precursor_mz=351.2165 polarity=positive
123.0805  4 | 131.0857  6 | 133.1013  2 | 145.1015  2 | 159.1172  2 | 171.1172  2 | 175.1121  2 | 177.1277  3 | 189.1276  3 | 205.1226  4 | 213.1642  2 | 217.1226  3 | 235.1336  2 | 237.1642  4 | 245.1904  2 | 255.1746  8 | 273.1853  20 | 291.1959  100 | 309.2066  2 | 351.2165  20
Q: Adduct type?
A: [M+H]+
Q: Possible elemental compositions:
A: C20H30O5 (-0.3 ppm), C15H31ClN4O3 (+2.2 ppm), C11H24F2N10O (-3.0 ppm), C13H27F5N4O (-3.7 ppm); 15 CHNOPSFCl formulas within 5 ppm
Q: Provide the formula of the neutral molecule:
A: C20H30O5
Q: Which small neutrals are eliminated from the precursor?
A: C2H4O2 (acetic acid) to 291.1959
Q: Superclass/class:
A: Fatty Acyls / Fatty acids and conjugates
Q: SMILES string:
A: OC(=O)CCC(CCCCC1=C(CC=CCC)C(=O)CC1)OC(C)=O
Q: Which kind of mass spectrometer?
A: Orbitrap ID-X
Q: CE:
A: NCE 20
